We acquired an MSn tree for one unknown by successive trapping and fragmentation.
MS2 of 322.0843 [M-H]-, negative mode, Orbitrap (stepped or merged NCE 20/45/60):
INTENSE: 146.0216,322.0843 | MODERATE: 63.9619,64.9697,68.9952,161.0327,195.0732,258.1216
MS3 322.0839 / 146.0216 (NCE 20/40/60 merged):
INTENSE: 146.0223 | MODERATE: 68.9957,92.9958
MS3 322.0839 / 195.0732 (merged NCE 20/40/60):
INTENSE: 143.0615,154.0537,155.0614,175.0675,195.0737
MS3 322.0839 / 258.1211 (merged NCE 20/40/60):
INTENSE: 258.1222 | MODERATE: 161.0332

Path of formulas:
C12H15F3N3O2S-, minus C6H12N2O2S gives C6H3F3N-
{"formula": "C12H16F3N3O2S", "smiles": "CN1CCC(NS(=O)(=O)c2cccnc2C(F)(F)F)CC1"}
